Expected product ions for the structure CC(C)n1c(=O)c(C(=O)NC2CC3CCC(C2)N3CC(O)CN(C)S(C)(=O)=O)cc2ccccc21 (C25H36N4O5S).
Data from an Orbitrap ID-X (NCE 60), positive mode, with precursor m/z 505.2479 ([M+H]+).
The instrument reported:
abundant: 122.0268 [C3H8NO2S+] 172.0394 [C10H6NO2+] 190.0499 232.0970
less abundant: 91.0540 [C7H7+] 93.0697 [C7H9+] 171.0552 [C10H7N2O+] 275.1424 [C12H23N2O3S+]
